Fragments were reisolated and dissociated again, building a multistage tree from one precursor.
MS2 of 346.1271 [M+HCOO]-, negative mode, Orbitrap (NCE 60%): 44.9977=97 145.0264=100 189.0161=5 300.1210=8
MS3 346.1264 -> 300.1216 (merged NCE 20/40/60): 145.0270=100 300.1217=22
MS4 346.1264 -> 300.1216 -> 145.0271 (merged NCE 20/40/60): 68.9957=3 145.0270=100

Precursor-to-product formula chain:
C16H19F3NO4- -(CH2O2)-> C15H17F3NO2- -(C8H13NO2)-> C7H4F3-
Q: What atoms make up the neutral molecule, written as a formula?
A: C15H18F3NO2
Q: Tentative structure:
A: C(=O)(NCC1(C)CCOCC1)c1cccc(C(F)(F)F)c1
Q: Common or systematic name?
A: N-[(4-methyloxan-4-yl)methyl]-3-(trifluoromethyl)benzamide
